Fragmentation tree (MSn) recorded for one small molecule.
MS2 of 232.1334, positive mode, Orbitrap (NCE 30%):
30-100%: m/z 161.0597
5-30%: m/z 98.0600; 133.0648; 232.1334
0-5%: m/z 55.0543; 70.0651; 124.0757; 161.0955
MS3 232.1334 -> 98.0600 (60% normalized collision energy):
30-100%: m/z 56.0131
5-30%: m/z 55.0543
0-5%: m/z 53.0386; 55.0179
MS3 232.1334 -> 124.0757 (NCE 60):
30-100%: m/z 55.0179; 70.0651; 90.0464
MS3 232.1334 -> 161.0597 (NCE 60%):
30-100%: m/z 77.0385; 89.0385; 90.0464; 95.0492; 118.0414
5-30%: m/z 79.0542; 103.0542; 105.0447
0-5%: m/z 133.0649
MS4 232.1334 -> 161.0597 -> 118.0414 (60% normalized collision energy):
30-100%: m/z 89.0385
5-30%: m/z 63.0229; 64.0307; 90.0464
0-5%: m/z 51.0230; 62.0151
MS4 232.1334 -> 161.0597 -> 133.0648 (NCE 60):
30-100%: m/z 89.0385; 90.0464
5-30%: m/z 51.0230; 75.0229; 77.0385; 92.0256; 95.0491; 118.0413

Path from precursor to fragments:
C14H18NO2+ -(C9H10O)-> C5H8NO+
C14H18NO2+ -(C7H8O)-> C7H10NO+
C14H18NO2+ -(C4H9N)-> C10H9O2+ -(C2H3O)-> C8H6O+
C14H18NO2+ -(C4H9N)-> C10H9O2+ -(CO)-> C9H9O+
adduct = [M+H]+
formula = C14H17NO2
smiles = COc1ccc(C=CC(=O)N2CCCC2)cc1
name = Piperlotine A
reported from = Piper sarmentosum, Piper lolot
